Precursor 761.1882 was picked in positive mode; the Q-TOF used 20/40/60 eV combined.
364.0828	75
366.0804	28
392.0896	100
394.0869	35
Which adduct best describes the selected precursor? [2M+Na]+
Determine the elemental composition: C18H16ClN5O2
